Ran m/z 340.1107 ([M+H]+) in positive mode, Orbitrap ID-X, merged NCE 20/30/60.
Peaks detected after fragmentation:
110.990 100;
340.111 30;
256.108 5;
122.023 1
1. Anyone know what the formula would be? C18H17N3O2S
2. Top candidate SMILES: Cc1noc(C2CN(C(=O)c3cccs3)CC2c2ccccc2)n1
